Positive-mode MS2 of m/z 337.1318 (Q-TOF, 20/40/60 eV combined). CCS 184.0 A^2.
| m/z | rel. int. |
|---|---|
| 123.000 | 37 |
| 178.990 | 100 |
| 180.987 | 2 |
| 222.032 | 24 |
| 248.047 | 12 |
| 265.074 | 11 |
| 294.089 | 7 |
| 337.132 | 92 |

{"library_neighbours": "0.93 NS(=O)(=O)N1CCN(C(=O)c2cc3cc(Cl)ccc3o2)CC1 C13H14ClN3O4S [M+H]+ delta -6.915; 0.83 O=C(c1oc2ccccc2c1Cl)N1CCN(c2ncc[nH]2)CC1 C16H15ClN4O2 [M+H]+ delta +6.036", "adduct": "[M+H]+", "neutral_mass": "336.1241", "formula": "C17H21ClN2O3", "fragments": "222.032 C11H9ClNO2+, 178.990 C9H4ClO2+, 123.000 C7H4Cl+", "smiles": "CCC(CO)N1CCN(C(=O)c2oc3ccccc3c2Cl)CC1"}
